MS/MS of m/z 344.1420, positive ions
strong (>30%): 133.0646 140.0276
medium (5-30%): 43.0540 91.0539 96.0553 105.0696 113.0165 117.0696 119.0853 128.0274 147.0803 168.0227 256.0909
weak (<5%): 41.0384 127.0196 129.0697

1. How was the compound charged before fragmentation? [M+H]+
2. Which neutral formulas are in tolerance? C18H21N3O2S (-2.1 ppm), C9H20F2N7O3P (+4.1 ppm), C13H24F3N3S2 (-4.8 ppm); 32 CHNOPSFCl formulas within 5 ppm
3. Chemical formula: C18H21N3O2S
4. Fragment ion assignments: 140.0276 C5H6N3S+, 133.0646 C9H9O+, 119.0853 C9H11+
5. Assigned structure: c1(NC(=O)C(C)C)ccc(SCC(=O)c2ccc(C)cc2C)nn1
6. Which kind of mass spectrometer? Orbitrap ID-X
7. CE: NCE 60%
